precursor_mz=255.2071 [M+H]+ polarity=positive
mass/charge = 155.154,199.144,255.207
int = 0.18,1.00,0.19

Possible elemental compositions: C14H26N2O2 (+1.6 ppm). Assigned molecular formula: C14H26N2O2. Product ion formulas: 199.144 C10H19N2O2+; 155.154 C9H19N2+. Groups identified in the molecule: secondary amine, carbamate, piperidine. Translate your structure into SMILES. C1CN(C(=O)OC(C)(C)C)CCC12CCNCC2. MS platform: Orbitrap ID-X. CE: NCE 30%.
